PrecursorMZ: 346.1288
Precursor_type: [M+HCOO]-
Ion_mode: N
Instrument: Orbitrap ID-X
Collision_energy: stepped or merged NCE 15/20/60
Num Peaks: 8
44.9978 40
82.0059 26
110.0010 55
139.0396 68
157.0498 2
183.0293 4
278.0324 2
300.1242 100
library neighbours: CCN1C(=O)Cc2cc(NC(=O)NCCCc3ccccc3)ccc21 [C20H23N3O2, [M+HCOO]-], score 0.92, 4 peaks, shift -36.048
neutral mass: 301.1314
candidate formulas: C9H23N3O6S (-0.5 ppm), C11H20N5O3P (+0.7 ppm), C12H19F4NO3 (+1.6 ppm), C17H19NO4 (-2.7 ppm), C10H19N7O2S (-5.0 ppm); 15 CHNOPSFCl formulas within 5 ppm
formula: C17H19NO4
fragments: 300.1242 C17H18NO4-; 139.0396 C7H7O3-; 110.0010 C5H2O3-
neutral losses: CH2O2 (formic acid from the adduct) to 300.1242
smiles: c1oc(C(=O)NCCCc2ccccc2)cc(=O)c1OCC
